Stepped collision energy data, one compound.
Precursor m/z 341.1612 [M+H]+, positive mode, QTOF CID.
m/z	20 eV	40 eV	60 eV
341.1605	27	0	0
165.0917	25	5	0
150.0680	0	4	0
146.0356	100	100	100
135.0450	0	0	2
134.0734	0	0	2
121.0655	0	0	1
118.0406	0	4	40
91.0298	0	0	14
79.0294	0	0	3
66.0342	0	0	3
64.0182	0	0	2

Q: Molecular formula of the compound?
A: C18H20N4O3
Q: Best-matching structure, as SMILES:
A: COc1ccc(CCN(C)C(=O)c2cnn3cccnc23)cc1OC
